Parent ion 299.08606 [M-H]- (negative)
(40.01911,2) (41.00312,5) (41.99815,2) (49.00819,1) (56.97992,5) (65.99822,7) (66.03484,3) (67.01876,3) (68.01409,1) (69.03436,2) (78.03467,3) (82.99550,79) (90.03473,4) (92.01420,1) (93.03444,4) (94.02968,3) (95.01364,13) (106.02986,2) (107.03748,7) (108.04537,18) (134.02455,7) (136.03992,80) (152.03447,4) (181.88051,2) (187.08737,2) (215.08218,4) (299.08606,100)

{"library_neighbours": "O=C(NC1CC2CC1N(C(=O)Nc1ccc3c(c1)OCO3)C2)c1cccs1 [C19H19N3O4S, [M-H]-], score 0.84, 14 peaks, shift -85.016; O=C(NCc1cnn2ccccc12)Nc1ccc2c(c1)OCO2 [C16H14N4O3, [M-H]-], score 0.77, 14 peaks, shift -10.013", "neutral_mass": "300.0932", "candidate_formulas": "C16H16N2O2S (+0.3 ppm), C10H22Cl2N4S (-3.0 ppm), C10H19Cl2FN4O (+4.5 ppm); 22 CHNOPSFCl formulas within 5 ppm", "formula": "C16H16N2O2S", "fragments": "215.08218 C12H11N2O2-; 82.99550 C4H3S-; 67.01876 C4H3O-; 66.03484 C4H4N-; 41.00312 C2HO-", "diagnostic_ions": "41.99815 = cyanate", "rdbe": "10", "groups": "amide, lactam, benzene ring, thiophene", "smiles": "c1c(NC(=O)c2ccsc2)ccc(N2CCCC2=O)c1C", "instrument": "Orbitrap ID-X, MSn scans merged into one pseudo-MS2", "collision_energy": "stepped or merged NCE 20/40/45/60"}
